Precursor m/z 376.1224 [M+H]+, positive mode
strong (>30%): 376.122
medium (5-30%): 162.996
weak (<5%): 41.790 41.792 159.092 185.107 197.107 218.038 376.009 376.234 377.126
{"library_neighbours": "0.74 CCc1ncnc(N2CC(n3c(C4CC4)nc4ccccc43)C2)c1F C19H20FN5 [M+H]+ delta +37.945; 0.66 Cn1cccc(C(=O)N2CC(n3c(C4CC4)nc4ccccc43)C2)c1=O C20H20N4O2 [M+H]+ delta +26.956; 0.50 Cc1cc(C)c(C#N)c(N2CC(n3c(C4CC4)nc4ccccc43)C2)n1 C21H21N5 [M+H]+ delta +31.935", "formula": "C20H17N5OS", "fragments": "218.038 C10H8N3OS+; 162.996 C7H3N2OS+", "groups": "amide, benzene ring, imidazole", "smiles": "O=C(c1ccc2nsnc2c1)N1CC(n2c(C3CC3)nc3ccccc32)C1", "instrument": "Orbitrap ID-X", "collision_energy": "NCE 20%"}
